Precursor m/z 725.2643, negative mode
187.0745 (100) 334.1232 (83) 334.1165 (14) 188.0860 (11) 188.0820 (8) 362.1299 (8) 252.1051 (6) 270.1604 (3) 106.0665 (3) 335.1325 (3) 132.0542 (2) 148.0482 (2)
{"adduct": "[2M-H]-", "formula": "C16H21N5O3S", "smiles": "c1ccc(NC(=O)Cn2cnnn2)cc1CS(=O)(=O)C1CCCCC1", "instrument": "Bruker timsTOF Pro 2", "collision_energy": "60 eV", "ccs": "253.1"}
